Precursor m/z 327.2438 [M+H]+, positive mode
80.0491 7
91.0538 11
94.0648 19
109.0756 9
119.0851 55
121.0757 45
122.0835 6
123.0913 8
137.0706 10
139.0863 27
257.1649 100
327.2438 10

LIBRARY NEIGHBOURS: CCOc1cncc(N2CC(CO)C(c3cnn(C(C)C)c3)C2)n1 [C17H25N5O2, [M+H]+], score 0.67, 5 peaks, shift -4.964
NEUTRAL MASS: 326.2358
FORMULA: C21H30N2O
CLASS: Organic oxygen compounds > Organooxygen compounds > Ethers
SMILES: CCC(CC)Nc1cc(C)nc(Oc2c(C)cc(C)cc2C)c1C
INSTRUMENT: Orbitrap ID-X
COLLISION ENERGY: NCE 60
